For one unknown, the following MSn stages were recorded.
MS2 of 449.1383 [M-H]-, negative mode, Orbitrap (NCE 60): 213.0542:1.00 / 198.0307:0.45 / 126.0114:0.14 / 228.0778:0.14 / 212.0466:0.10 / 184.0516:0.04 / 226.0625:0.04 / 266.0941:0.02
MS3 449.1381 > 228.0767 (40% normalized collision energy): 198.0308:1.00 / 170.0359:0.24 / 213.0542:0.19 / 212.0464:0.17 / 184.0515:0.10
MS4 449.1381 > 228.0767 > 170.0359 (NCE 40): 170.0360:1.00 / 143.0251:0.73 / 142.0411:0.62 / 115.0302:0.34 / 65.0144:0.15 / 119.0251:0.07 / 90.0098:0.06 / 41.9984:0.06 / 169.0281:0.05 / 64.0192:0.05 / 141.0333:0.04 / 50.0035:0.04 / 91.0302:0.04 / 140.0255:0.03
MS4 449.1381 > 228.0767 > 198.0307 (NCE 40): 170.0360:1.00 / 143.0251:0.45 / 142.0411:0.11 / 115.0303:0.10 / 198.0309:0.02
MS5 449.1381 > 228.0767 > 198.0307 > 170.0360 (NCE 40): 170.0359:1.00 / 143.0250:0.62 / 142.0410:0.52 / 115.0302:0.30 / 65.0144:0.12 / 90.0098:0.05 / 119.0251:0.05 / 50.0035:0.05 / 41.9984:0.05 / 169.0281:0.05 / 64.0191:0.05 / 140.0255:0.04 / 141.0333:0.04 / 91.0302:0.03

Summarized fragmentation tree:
C24H22ClN4O3- -(C12H12ClNO)-> C12H10N3O2- -(C3H6O)-> C9H4N3O-
C24H22ClN4O3- -(C12H12ClNO)-> C12H10N3O2- -(C2H6)-> C10H4N3O2- -(CO)-> C9H4N3O-
Neutral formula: C24H23ClN4O3. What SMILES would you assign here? COc1cc2ncc(C#N)c(N3CCC(C(=O)Nc4cccc(Cl)c4)CC3)c2cc1OC. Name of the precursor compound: N-(3-CHLOROPHENYL)-1-(3-CYANO-6,7-DIMETHOXYQUINOLIN-4-YL)PIPERIDINE-4-CARBOXAMIDE.
